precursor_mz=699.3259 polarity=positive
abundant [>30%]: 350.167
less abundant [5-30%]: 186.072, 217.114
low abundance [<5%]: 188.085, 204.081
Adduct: [2M+H]+
Formula: C21H20FN3O
Fragments: 217.114 C13H14FN2+; 186.072 C12H9FN+
Name: 3-[(4-fluorophenyl)(pyridin-3-yl)methyl]-3-methyl-1-(2-methylphenyl)urea
Smiles: CN(C(=O)Nc1ccccc1C)C(c1ccc(F)cc1)c1cccnc1
Instrument: Bruker timsTOF Pro 2
Collision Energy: stepped 20/40/60 eV
Ccs: 259.8
